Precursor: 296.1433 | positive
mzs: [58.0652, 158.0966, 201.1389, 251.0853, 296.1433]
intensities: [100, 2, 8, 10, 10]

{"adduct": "[M+H]+", "formula": "C14H21N3O2S", "fragments": "251.0853 C12H15N2O2S+, 201.1389 C13H17N2+, 58.0652 C3H8N+", "class": "Organoheterocyclic compounds > Indoles and derivatives > Tryptamines and derivatives", "smiles": "CNS(=O)(=O)Cc1ccc2[nH]cc(CCN(C)C)c2c1", "name": "sumatriptan", "instrument": "Orbitrap ID-X", "collision_energy": "NCE 20%"}
